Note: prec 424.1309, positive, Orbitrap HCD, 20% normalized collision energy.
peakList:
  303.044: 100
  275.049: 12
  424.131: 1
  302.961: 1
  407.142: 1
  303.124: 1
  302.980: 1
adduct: [M+H]+
candidate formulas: C21H24F2NO2PS (+0.7 ppm), C12H19F2N9O4S (-3.0 ppm), C22H21N3O4S (-3.9 ppm); 100 CHNOPSFCl formulas within 5 ppm
formula: C22H21N3O4S
precursor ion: C22H22N3O4S+
fragments: 303.044 C14H11N2O4S+, 275.049 C13H11N2O3S+
smiles: n1ccn(-c2ccc3c(c2)OCCO3)c(=O)c1SCC(=O)Nc1ccc(C)cc1C
